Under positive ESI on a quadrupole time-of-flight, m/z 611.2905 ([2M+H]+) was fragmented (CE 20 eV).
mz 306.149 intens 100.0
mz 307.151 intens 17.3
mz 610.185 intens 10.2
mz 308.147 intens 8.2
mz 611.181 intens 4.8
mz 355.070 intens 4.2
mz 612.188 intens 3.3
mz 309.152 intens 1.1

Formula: C12H23N3O4S
